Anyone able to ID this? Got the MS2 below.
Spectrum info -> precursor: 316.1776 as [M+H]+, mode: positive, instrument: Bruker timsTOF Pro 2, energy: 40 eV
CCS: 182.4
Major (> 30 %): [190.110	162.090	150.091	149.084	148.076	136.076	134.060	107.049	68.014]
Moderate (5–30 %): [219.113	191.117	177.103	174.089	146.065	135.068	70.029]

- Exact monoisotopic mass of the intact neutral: 315.1695
- Any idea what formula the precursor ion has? C16H22N5O2+
- Dominant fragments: 162.090 C10H12NO+, 150.091 C9H12NO+, 134.060 C8H8NO+
- Annotation, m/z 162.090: C10H12NO+
- What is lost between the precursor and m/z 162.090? C6H10N4O
- Give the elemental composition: C16H21N5O2
- Rings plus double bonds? 9
- Which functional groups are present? amide, methoxy, aniline nitrogen, benzene ring, piperazine
- Candidate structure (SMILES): CCn1nncc1C(=O)N1CCN(c2cccc(OC)c2)CC1
